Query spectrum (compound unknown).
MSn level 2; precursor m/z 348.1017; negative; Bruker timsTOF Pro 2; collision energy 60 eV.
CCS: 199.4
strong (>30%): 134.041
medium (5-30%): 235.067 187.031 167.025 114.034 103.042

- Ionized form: [M-H]-
- Determine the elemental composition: C17H12FN7O
- Predicted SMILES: O=C(Nc1ccc(-c2nnn[nH]2)cc1)c1cc(F)ccc1-n1cccn1
- Proper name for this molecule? 5-fluoro-2-(1H-pyrazol-1-yl)-N-[4-(1H-1,2,3,4-tetrazol-5-yl)phenyl]benzamide
